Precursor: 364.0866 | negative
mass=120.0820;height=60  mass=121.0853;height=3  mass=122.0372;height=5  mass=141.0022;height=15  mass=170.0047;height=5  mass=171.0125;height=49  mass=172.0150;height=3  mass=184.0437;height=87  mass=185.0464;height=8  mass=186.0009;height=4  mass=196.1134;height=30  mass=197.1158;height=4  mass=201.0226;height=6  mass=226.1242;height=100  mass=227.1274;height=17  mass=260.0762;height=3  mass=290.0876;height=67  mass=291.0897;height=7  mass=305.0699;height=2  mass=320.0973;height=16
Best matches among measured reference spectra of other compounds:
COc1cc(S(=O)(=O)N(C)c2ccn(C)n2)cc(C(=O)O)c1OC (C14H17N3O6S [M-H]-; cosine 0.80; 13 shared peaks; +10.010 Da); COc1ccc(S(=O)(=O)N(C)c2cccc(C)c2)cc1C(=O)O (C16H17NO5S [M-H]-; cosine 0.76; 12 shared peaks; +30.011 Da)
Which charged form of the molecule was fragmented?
[M-H]-
Enter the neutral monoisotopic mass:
365.0933
Proposed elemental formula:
C17H19NO6S
Q: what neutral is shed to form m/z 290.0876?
C2H2O3
Q: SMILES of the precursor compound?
COc1cc(S(=O)(=O)N(C)c2cccc(C)c2)cc(C(=O)O)c1OC
Name:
2,3-dimethoxy-5-[methyl(3-methylphenyl)sulfamoyl]benzoic acid
MS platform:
Bruker timsTOF Pro 2
Which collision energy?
20 eV
Collision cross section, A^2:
182.1
